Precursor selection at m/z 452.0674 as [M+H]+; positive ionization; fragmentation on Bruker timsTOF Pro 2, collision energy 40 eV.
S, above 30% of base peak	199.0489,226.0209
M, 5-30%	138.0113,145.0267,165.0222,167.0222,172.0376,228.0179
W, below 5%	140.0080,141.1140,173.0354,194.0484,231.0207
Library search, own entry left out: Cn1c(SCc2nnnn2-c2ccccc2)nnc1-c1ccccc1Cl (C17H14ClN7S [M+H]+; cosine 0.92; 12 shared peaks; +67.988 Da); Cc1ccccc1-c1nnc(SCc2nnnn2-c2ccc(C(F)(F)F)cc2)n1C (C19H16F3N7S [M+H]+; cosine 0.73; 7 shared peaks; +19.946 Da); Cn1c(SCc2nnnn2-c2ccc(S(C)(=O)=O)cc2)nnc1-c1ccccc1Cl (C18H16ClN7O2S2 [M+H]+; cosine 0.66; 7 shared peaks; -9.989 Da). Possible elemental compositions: C18H13ClF3N7S (+1.7 ppm), C25H19ClFNS2 (-6.7 ppm), C12H18ClF4N7OS2 (-8.4 ppm); 350 CHNOPSFCl formulas within 10 ppm. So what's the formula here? C18H13ClF3N7S. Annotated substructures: thioether, benzene ring, trifluoromethyl, aryl chloride. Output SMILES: Cn1c(SCc2nnnn2-c2ccc(C(F)(F)F)cc2)nnc1-c1ccccc1Cl.
